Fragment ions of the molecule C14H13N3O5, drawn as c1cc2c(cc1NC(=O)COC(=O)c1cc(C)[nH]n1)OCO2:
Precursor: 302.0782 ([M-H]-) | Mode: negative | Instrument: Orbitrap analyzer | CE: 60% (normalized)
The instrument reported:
40.0188 5 C2H2N-
41.9980 2 CNO-
81.0451 100 C4H5N2-
108.0448 4 C6H6NO-
125.0349 13 C5H5N2O2-
134.0240 7 C7H4NO2-
136.0396 4 C7H6NO2-
139.0506 3 C6H7N2O2-
214.0612 2 C11H8N3O2-
